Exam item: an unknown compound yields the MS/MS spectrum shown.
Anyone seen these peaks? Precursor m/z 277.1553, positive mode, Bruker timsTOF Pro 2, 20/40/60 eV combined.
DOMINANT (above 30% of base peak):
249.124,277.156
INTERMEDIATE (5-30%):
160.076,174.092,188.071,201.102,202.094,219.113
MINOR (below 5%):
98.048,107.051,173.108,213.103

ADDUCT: [M+H]+
FORMULA: C15H20N2O3
SMILES: Cc1ccc(O)c(NC(=O)C2(C3(O)CNC3)CCC2)c1
